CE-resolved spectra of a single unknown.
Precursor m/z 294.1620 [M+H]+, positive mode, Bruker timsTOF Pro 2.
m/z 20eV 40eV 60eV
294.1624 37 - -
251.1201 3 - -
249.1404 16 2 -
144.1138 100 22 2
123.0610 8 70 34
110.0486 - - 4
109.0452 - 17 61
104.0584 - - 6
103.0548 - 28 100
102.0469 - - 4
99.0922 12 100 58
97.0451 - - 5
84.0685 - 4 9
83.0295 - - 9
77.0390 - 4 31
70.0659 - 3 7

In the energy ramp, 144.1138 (C6H14N3O+) starts as the base peak and 103.0548 (C8H7+) ends as it.
1. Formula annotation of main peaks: 249.1404 C14H18FN2O+; 144.1138 C6H14N3O+; 123.0610 C8H8F+; 109.0452 C7H6F+; 103.0548 C8H7+; 99.0922 C5H11N2+; 77.0390 C6H5+
2. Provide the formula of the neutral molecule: C15H20FN3O2
3. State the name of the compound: 2-{4-[3-(2-fluorophenyl)propanoyl]piperazin-1-yl}acetamide
4. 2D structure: NC(=O)CN1CCN(C(=O)CCc2ccccc2F)CC1
